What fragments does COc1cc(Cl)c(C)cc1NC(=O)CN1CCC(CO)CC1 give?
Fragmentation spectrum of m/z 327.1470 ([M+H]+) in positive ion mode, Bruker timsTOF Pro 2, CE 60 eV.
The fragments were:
67.055,18; 82.065,14; 83.049,29; 94.065,13; 95.073,17; 108.081,9; 110.097,35; 128.107,100
Collision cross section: 186.0
